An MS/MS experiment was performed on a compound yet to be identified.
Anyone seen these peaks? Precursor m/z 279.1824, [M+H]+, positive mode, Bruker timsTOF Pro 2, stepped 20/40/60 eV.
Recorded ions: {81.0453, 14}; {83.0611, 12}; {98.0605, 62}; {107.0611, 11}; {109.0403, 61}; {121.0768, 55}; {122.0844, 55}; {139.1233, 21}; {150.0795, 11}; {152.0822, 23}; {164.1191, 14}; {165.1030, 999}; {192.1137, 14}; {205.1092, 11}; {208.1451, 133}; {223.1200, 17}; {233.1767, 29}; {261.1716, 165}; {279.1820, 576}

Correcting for [M+H]+, the parent compound comes out at 279.1824 - 1.0073 = 278.1751 Da.
Within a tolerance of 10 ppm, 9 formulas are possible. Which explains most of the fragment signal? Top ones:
C11H23FN4O3 -1.1 ppm, 17%
C14H22N4O2 +3.0 ppm, 100%
C14H30OS2 +4.7 ppm, 11%
C9H23ClN8 +6.1 ppm, 76%
C13H26O6 +7.9 ppm, 13%
Flag: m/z 261.1716 has no C9H23ClN8-derived formula; C14H22N4O2 gives C14H21N4O+.
Looks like C14H22N4O2 is the answer: fragments fit, +3.0 ppm, RDBE 6.
Working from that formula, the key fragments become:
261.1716 C14H21N4O+, loss of water (H2O)
208.1451 C11H18N3O+, loss of C3H5NO
165.1030 C9H13N2O+, loss of C5H10N2O
109.0403 C5H5N2O+, loss of C9H18N2O
98.0605 C5H8NO+, loss of C9H15N3O
Answer: C14H22N4O2, CN1CCC(NC(=O)c2cc(C(C)(C)C)nn2C)C1=O
